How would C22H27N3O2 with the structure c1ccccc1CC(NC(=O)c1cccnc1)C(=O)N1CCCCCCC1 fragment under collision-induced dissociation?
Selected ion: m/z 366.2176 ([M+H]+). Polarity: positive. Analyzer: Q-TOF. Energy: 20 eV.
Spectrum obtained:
106.0295 3
114.1285 100
225.1028 52
253.0976 16
366.2181 30
Collision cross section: 199.2
